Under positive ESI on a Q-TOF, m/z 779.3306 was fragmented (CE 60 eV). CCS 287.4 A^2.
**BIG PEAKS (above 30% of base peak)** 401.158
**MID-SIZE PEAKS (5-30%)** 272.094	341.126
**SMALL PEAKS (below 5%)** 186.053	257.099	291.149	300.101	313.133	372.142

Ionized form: [2M+Na]+
Formula: C21H22N4O3
Label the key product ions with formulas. 401.158 C21H22N4NaO3+, 186.053 C9H9NNaO2+
Give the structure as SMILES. CCC(C(=O)OC)N(C(=O)c1cn(-c2cccc(C)c2)nn1)c1ccccc1
